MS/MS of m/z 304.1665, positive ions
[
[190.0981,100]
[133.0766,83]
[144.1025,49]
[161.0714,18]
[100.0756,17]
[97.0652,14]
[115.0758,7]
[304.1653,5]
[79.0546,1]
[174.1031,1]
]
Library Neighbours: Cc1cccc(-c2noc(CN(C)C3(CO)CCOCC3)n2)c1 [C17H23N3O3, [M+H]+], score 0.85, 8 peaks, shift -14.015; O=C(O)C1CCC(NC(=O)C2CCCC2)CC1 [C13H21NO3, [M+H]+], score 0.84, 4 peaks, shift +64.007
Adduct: [M+H]+
Neutral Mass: 303.1583
Formula: C16H21N3O3
Fragments: 190.0981 C10H12N3O+, 161.0714 C9H9N2O+, 144.1025 C7H14NO2+, 133.0766 C8H9N2+, 100.0756 C5H10NO+
Smiles: Cc1cccc(-c2noc(CNC3(CO)CCOCC3)n2)c1
Name: [4-({[3-(3-methylphenyl)-1,2,4-oxadiazol-5-yl]methyl}amino)oxan-4-yl]methanol
Instrument: Bruker timsTOF Pro 2
Collision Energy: 20 eV
Ccs: 179.0
